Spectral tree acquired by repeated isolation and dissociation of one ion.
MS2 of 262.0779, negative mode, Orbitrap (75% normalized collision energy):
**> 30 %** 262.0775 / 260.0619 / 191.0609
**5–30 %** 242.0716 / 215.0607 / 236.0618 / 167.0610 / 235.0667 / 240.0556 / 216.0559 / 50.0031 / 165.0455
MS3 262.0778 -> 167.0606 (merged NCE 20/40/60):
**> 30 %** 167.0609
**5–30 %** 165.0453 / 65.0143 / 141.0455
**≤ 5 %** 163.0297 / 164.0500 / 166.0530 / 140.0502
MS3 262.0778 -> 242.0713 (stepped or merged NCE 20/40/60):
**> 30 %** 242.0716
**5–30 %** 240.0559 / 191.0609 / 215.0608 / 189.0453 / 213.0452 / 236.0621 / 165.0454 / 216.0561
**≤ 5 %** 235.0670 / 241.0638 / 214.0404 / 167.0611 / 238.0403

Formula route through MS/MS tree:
C16H9FN3- -(C5H2FN)-> C11H7N2-
C16H9FN3- -(FH)-> C16H8N3-
adduct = [M-H]-
formula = C16H10FN3
smiles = Fc1ccc(-c2ccc3c(c2)[nH]c2ccncc23)cn1
